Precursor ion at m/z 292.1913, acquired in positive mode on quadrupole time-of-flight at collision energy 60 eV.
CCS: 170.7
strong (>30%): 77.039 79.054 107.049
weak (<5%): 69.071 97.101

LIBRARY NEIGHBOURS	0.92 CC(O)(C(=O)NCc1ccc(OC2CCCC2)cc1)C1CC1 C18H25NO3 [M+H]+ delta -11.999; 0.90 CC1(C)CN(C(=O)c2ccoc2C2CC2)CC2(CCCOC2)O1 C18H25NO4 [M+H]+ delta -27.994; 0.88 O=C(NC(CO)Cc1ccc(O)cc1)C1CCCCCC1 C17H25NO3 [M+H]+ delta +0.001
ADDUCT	[M+H]+
CANDIDATE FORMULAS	C17H25NO3 (+2.0 ppm), C15H27F2NS (+2.7 ppm), C12H26ClN5O (+4.9 ppm), C15H22FN5 (-6.5 ppm); 9 CHNOPSFCl formulas within 10 ppm
FORMULA	C17H25NO3
DIAGNOSTIC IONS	77.039 = phenyl
SMILES	O=C(Cc1ccccc1O)N(CCO)CC1CCCCC1
